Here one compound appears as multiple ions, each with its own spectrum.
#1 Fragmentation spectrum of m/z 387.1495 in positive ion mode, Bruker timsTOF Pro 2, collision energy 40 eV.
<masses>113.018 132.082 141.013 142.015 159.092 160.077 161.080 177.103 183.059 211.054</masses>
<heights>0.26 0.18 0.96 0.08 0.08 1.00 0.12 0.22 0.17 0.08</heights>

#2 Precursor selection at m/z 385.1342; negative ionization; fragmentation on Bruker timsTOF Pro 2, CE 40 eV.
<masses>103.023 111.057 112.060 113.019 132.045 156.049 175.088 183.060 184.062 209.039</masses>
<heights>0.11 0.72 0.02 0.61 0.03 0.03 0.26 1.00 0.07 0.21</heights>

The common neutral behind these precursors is 386.1422 from 387.1495 as [M+H]+; 386.1415 from 385.1342 as [M-H]-.
FORMULA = C19H22N4O3S
FRAGMENTS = from the [M-H]- precursor, 209.039 C9H9N2O2S-; 183.060 C8H11N2OS-; 175.088 C10H11N2O-; 113.019 C4H5N2S-; 111.057 C5H7N2O-
SMILES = CC(C)C(=O)Nc1nc(CC(=O)NCCN2C(=O)Cc3ccccc32)cs1
NAME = 2-methyl-N-[4-({[2-(2-oxo-2,3-dihydro-1H-indol-1-yl)ethyl]carbamoyl}methyl)-1,3-thiazol-2-yl]propanamide
